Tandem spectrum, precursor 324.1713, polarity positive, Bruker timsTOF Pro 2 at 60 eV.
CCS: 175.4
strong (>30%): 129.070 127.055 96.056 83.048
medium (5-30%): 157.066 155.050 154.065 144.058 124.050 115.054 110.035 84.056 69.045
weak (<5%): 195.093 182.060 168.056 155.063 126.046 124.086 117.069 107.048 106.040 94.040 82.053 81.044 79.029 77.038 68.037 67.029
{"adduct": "[M+H]+", "neutral_mass": "323.1634", "candidate_formulas": "C19H21N3O2 (+2.0 ppm), C14H27FNO4P (-6.7 ppm), C12H26FN5S2 (+8.2 ppm); 28 CHNOPSFCl formulas within 10 ppm", "formula": "C19H21N3O2", "smiles": "CC(C)Cn1nccc1NC(=O)COc1ccc2ccccc2c1"}
